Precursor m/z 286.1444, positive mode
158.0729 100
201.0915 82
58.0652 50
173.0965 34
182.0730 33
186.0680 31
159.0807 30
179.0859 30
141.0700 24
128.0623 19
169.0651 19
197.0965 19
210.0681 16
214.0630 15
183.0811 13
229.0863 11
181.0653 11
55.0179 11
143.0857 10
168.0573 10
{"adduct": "[M+H]+", "neutral_mass": "285.1365", "formula": "C17H19NO3", "rdbe": "9", "class": "Alkaloids and derivatives > Amaryllidaceae alkaloids > Galanthamine-type amaryllidaceae alkaloids", "np_class": "Alkaloids > Tyrosine alkaloids", "name": "Galanthaminone", "smiles": "COc1ccc2c3c1OC1CC(=O)C=CC31CCN(C)C2", "main_family": "Amaryllidaceae", "instrument": "Orbitrap ID-X", "collision_energy": "NCE 60"}
